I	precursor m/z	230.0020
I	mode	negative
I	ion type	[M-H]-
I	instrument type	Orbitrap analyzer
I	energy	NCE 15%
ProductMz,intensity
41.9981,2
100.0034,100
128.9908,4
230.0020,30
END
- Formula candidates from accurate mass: C5H6ClN7S (-0.5 ppm), C4H8Cl2FN5O (+1.2 ppm), C5H5F4N3OS (+1.4 ppm), C9H7ClFNO3 (-2.5 ppm); 10 CHNOPSFCl formulas within 5 ppm
- Based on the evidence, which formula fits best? C9H7ClFNO3
- Which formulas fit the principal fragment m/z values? 128.9908 C6H3ClF-; 100.0034 C3H2NO3-
- Which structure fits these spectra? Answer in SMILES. C(NC(=O)c1c(F)cccc1Cl)C(=O)O
